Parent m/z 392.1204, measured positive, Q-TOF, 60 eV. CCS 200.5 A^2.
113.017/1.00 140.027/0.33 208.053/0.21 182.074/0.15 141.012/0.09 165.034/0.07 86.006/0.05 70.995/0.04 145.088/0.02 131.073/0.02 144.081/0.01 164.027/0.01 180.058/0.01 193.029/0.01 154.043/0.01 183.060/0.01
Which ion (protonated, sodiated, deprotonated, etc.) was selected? [M+H]+. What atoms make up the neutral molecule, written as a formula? C19H22ClN3O2S. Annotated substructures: amide, benzene ring, thiazole, aryl chloride. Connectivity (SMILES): CC(C)C(=O)Nc1nc(CC(=O)N2CC(C)(C)c3c(Cl)cccc32)cs1.
